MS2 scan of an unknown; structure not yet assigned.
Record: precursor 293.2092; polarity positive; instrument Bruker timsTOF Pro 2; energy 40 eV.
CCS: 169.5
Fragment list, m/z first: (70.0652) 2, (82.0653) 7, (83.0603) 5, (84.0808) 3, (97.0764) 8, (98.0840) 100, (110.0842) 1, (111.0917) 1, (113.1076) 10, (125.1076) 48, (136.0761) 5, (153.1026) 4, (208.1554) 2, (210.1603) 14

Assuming [M+H]+, subtracting the adduct gives 293.2092 - 1.0073 = 292.2019 Da for the neutral.
The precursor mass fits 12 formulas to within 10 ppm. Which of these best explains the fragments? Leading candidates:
C11H25FN6O2 -1.3 ppm, 88%
C14H24N6O +2.6 ppm, 100%
C12H29N4O2P -3.0 ppm, 89%
C11H28N6OS -8.9 ppm, 88%
The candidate C14H24N6O wins on explained fragment intensity; error +2.6 ppm, RDBE 6.
Given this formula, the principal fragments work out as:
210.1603 C11H20N3O+, loss of C3H5N3
125.1076 C7H13N2+, loss of C7H12N4O
113.1076 C6H13N2+, loss of C8H12N4O
98.0840 C5H10N2+, loss of C9H15N4O
97.0764 C5H9N2+, loss of C9H16N4O
83.0603 C4H7N2+, loss of C10H18N4O
82.0653 C5H8N+, loss of C9H17N5O
Q: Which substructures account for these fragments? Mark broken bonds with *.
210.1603 *CN1CCN(C(C)C(=O)NC2CC2)CC1
125.1076 *CN1CCN(C(*)C)CC1
113.1076 *C(C)N1CCN(*)CC1
98.0840 *CN1CCN(*)CC1
Final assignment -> N-cyclopropyl-2-{4-[(1-methyl-1H-1,2,4-triazol-5-yl)methyl]piperazin-1-yl}propanamide, C14H24N6O, CC(C(=O)NC1CC1)N1CCN(Cc2ncnn2C)CC1
Remember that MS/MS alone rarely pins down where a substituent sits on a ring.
